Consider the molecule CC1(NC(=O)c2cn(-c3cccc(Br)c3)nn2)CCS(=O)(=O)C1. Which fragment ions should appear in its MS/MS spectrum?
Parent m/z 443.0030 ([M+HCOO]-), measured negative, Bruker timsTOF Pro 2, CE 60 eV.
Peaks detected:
78.919  1.000
193.959  0.167
78.985  0.074
63.962  0.037
156.031  0.031
236.958  0.028
CCS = 193.8
